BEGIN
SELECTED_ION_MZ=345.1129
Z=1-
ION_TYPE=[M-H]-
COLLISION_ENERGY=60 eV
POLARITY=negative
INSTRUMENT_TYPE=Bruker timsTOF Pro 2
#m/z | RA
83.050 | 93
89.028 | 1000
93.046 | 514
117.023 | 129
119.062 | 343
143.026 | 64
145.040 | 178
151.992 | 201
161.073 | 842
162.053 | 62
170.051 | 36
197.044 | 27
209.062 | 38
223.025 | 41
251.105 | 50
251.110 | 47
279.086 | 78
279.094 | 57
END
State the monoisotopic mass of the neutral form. 346.1197. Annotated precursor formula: C17H18ClN4O2-. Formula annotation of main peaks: 161.073 C9H9N2O-; 151.992 C7H3ClNO-; 119.062 C7H7N2-; 93.046 C5H5N2-; 89.028 C6H3N-. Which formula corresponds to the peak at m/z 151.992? C7H3ClNO-. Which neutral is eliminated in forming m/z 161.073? C8H9ClN2O. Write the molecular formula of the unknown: C17H19ClN4O2. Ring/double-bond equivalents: 10. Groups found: amide, benzene ring, pyrimidine, aryl chloride. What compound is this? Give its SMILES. CCc1nc(C)ncc1C(=O)Nc1ccc(C(=O)N(C)C)c(Cl)c1.
